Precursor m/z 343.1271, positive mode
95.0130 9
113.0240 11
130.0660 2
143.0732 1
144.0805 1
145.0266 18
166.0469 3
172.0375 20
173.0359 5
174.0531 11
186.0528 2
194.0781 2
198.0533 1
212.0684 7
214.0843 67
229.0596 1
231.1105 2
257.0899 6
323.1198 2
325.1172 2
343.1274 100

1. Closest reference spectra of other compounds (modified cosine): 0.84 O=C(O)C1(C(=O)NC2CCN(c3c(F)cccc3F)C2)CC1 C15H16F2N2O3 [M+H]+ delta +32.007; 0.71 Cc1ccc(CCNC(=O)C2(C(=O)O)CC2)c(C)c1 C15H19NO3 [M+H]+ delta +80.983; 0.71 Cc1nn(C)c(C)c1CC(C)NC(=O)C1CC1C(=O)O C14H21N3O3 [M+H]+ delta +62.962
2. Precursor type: [M+H]+
3. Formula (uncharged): C16H17F3N2O3
4. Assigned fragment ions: 214.0843 C11H11F3N+, 172.0375 C8H5F3N+, 145.0266 C7H4F3+
5. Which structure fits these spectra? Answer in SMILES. O=C(O)C1(C(=O)NC2CCN(c3ccc(C(F)(F)F)cc3)C2)CC1
6. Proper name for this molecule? 1-({1-[4-(trifluoromethyl)phenyl]pyrrolidin-3-yl}carbamoyl)cyclopropane-1-carboxylic acid
7. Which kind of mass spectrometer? Bruker timsTOF Pro 2
8. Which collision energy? stepped 20/40/60 eV
9. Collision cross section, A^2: 178.4
